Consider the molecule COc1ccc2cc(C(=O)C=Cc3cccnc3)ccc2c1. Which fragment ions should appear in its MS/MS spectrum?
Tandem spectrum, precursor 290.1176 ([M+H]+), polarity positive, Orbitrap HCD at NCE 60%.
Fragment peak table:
Intense [30-100%]: 104.0493 [C7H6N+] 132.0444 [C8H6NO+] 218.0970 229.0893 [C17H11N+] 246.0920 [C17H12NO+] 247.0999 [C17H13NO+] | Moderate [5-30%]: 95.0490 96.0443 108.0443 204.0813 217.0892 219.1049 228.0815 [C17H10N+] 230.0972 [C17H12N+] 260.1076 [C18H14NO+] 274.0875 [C18H12NO2+]
